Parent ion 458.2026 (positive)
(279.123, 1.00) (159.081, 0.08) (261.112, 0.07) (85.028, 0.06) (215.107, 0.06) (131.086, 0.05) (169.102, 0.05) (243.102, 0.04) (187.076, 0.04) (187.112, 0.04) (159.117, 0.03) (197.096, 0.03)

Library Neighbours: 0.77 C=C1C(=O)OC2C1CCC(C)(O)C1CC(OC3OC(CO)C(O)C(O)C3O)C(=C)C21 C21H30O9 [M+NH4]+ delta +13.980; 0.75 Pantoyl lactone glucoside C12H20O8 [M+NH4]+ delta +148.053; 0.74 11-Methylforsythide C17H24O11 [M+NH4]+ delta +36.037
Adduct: [M+NH4]+
Neutral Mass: 440.1682
Formula: C21H28O10
Precursor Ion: C21H32NO10+
Fragments: 279.123 C15H19O5+, 261.112 C15H17O4+, 159.081 C11H11O+
Rdbe: 8
Class: Carbohydrates and carbohydrate conjugates
Smiles: C1(COC2OC(CO)C(O)C(O)C2O)=CC(=O)C2=C(C)CC(O)C3C(C)C(=O)OC3C12
Name: Cichorioside B
Reported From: Cichorium intybus, Cichorium endivia and 6 more
Instrument: Orbitrap ID-X
Collision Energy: merged NCE 15/20/60
